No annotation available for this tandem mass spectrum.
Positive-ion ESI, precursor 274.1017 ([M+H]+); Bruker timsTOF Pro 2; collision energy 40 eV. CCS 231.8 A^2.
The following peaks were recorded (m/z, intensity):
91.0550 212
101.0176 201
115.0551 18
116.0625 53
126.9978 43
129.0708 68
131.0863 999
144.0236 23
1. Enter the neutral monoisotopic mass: 273.0936
2. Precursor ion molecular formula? C14H16N3OS+
3. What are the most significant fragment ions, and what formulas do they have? 131.0863 C10H11+; 129.0708 C10H9+; 126.9978 C4H3N2OS+; 116.0625 C9H8+; 101.0176 C3H5N2S+; 91.0550 C7H7+
4. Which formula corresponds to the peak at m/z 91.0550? C7H7+
5. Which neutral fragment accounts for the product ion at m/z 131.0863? C4H5N3OS
6. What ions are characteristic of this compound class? 91.0550 = benzyl/tropylium
7. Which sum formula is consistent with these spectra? C14H15N3OS
8. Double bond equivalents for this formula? 9
9. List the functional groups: urea; benzene ring; thiazole
10. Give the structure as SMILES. c1ccc2c(c1)C(NC(=O)Nc1nccs1)CCC2
